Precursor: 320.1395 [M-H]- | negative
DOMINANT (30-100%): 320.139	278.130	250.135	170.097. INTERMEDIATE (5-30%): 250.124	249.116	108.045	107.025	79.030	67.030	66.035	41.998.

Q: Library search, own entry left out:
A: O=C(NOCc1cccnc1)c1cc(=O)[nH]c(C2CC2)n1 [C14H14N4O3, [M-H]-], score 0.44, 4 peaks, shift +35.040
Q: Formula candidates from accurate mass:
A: C9H17F2N9O2 (-1.7 ppm), C19H19N3O2 (-3.0 ppm), C10H21FN7O2P (-3.3 ppm); 17 CHNOPSFCl formulas within 5 ppm
Q: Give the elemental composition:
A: C19H19N3O2
Q: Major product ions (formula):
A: 278.130 C17H16N3O-, 250.135 C16H16N3-, 170.097 C12H12N-, 108.045 C6H6NO-, 107.025 C5H3N2O-, 79.030 C4H3N2-, 66.035 C4H4N-, 41.998 CNO-
Q: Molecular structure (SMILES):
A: C(C)Cc1cc(C(=O)NN=Cc2ccc(C)o2)c2ccccc2n1
Q: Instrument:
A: Orbitrap ID-X, MSn scans merged into one pseudo-MS2
Q: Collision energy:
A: merged NCE 20/40/45/60
